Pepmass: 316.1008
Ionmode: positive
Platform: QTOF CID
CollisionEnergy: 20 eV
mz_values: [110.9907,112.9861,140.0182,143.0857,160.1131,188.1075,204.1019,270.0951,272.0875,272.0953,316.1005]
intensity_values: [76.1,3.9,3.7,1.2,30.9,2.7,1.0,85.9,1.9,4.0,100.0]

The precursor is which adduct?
[M+H]+
What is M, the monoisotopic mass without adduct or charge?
315.0929
MolecularFormula:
C17H17NO3S
Proposed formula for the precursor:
C17H18NO3S+
Fragmentation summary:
270.0951 C16H16NOS+; 160.1131 C11H14N+; 140.0182 C6H6NOS+; 110.9907 C5H3OS+
Which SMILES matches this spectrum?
O=C(c1ccsc1)N1CCC(C(=O)O)(c2ccccc2)CC1
